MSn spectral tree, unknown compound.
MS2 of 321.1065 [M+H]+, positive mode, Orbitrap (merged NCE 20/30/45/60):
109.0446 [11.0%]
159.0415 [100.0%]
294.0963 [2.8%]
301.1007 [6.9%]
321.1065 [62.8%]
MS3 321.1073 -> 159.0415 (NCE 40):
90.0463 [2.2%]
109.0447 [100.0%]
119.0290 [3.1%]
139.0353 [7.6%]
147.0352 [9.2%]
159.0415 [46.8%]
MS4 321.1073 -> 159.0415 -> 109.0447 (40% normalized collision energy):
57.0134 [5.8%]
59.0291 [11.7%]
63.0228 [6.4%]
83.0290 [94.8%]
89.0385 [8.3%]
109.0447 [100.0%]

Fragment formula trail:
C14H12F3N6+ -(C6H6N6)-> C8H6F3+ -(CF2)-> C7H6F+
{"formula": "C14H11F3N6", "smiles": "FC(F)(F)c1cccc(CNc2cc(-n3cncn3)ncn2)c1"}
